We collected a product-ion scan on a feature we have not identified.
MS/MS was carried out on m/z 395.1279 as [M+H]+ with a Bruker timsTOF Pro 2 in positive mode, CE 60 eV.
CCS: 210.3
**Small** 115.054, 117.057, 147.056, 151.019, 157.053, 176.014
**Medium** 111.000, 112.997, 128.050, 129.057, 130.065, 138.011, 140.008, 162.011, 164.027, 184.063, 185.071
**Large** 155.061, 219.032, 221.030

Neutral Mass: 394.1197
Precursor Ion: C21H20ClN4O2+
Fragments: 219.032 C11H8ClN2O+; 185.071 C11H9N2O+; 162.011 C9H5ClN+; 155.061 C10H7N2+; 130.065 C9H8N+; 129.057 C9H7N+; 128.050 C9H6N+; 111.000 C6H4Cl+
Formula: C21H19ClN4O2
Rdbe: 14
Groups: amide; lactam; benzene ring; pyrazole; aryl chloride
Smiles: Cc1cn(-c2ccccc2Cl)nc1C(=O)Nc1ccc2c(c1)CCCC(=O)N2
